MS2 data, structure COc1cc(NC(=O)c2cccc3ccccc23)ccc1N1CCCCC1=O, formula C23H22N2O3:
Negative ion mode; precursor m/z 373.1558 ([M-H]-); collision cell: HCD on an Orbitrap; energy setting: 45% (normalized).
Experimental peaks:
{"mz": [143.0499,149.0352,189.0665,231.0775,245.0936,275.0833,287.0838,302.0705,329.0944,357.1259,373.1574],
 "ab": [6,7,22,100,9,31,16,14,11,11,52],
 "assignment": ["C10H7O-","","","C12H11N2O3-","C13H13N2O3-","C17H11N2O2-","C18H11N2O2-","C18H10N2O3-","C20H13N2O3-","C22H17N2O3-","C23H21N2O3-"]}
